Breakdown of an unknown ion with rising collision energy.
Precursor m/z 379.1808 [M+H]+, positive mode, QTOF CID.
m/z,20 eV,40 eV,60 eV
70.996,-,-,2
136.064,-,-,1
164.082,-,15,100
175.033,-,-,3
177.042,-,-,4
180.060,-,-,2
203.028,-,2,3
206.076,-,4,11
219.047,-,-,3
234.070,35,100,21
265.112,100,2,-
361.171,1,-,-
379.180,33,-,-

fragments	265.112 C12H17N4OS+, 234.070 C11H12N3OS+, 206.076 C10H12N3S+
formula	C18H26N4O3S
smiles	Cc1nn(C)c(=O)c(-c2nc(CN(C)C3(CO)CCOCC3)cs2)c1C
